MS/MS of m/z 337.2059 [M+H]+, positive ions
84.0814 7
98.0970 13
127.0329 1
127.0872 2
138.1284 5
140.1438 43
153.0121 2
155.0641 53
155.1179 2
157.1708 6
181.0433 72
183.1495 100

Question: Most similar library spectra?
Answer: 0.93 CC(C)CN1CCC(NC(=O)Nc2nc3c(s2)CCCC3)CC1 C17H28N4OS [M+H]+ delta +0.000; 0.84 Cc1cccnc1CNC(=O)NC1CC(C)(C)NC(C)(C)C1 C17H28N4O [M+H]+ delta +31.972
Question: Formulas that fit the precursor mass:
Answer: C18H34Cl2O (-0.1 ppm), C17H28N4OS (+0.7 ppm), C14H26F2N4O3 (+3.9 ppm), C15H33N2O2PS (-4.2 ppm); 23 CHNOPSFCl formulas within 10 ppm
Question: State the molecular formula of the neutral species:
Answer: C17H28N4OS
Question: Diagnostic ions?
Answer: 84.0814 = tetrahydropyridinium (piperidine type)
Question: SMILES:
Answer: CCCCN1CCC(NC(=O)Nc2nc3c(s2)CCCC3)CC1
Question: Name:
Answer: 1-(1-butylpiperidin-4-yl)-3-(4,5,6,7-tetrahydro-1,3-benzothiazol-2-yl)urea
Question: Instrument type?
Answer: Bruker timsTOF Pro 2
Question: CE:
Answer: 40 eV
Question: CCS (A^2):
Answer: 186.7
